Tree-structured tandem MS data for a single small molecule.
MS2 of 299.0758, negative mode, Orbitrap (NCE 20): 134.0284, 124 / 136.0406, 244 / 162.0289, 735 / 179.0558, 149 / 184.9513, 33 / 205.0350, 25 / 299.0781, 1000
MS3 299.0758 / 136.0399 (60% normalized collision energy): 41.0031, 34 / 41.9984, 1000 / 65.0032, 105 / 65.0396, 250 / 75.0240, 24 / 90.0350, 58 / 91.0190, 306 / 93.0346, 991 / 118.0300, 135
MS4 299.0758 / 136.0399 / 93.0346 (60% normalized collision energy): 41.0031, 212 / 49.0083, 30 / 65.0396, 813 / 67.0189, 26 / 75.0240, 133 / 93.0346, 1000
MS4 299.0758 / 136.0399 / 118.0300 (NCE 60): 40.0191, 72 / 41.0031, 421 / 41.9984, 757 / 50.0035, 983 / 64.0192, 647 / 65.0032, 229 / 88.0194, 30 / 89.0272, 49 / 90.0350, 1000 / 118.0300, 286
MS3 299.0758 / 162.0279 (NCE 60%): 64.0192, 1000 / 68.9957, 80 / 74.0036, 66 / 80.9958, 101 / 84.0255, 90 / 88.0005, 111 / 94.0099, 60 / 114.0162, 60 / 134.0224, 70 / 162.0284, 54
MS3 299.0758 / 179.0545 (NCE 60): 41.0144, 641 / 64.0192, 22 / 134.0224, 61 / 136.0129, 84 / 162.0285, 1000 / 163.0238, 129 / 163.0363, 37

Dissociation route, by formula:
C12H10F3N4O2-, minus C5H4F3N3 gives C7H6NO2-, minus CHNO gives C6H5O-
C12H10F3N4O2-, minus C5H4F3N3 gives C7H6NO2-, minus H2O gives C7H4NO-
C12H10F3N4O2-, minus C7H7NO2 gives C5H3F3N3-
C12H10F3N4O2-, minus C7H4O2 gives C5H6F3N4-
{"adduct": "[M-H]-", "formula": "C12H11F3N4O2", "smiles": "CC(NC(=O)c1ccccc1O)c1nc(C(F)(F)F)n[nH]1"}
